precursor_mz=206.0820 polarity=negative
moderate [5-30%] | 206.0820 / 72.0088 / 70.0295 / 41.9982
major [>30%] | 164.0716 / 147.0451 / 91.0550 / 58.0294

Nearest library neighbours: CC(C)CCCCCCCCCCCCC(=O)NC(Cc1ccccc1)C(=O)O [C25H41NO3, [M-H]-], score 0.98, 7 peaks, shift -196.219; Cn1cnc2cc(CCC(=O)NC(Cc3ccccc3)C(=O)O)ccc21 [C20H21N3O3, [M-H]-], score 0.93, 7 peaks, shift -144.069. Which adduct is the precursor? [M-H]-. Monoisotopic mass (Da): 207.0895. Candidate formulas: C9H15F2NS (-0.2 ppm), C11H13NO3 (-1.3 ppm), C5H14N5O2P (+3.7 ppm); 4 CHNOPSFCl formulas within 5 ppm. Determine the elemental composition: C11H13NO3. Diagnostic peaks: 41.9982 = cyanate. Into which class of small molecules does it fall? Amino acids, peptides, and analogues. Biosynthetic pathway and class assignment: Amino acids and Peptides > Small peptides > Dipeptides. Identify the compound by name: N-Acetyl-DL-phenylalanine. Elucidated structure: CC(=O)NC(Cc1ccccc1)C(=O)O. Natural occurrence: Caenorhabditis elegans. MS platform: Orbitrap ID-X. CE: NCE 30.
